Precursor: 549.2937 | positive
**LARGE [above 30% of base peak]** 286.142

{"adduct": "[2M+Na]+", "formula": "C15H21NO3", "instrument": "Bruker timsTOF Pro 2", "collision_energy": "20 eV", "ccs": "235.2"}
